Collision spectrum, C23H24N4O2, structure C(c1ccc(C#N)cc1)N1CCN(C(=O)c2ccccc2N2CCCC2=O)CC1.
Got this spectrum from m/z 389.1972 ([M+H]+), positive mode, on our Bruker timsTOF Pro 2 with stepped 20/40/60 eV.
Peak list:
117.058	3
132.081	14
160.076	28
188.072	100
389.197	3
